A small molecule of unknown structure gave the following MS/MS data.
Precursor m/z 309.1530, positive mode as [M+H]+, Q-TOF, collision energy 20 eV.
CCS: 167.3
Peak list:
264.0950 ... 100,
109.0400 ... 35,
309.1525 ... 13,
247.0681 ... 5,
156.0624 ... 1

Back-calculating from [M+H]+, 309.1530 - 1.0073 yields a neutral mass of 308.1457 Da.
Taking C15H18F2N4O from the 27 candidates at 10 ppm (+2.8 ppm error, RDBE 8).
Explaining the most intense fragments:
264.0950 C13H12F2N3O+, loss of dimethylamine or ethylamine (C2H7N)
247.0681 C13H9F2N2O+, loss of C2H10N2
109.0400 C5H5N2O+, loss of C10H14F2N2
The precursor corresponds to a C15H18F2N4O species with structure Cc1cc(C(=O)NCC(c2c(F)cccc2F)N(C)C)[nH]n1.
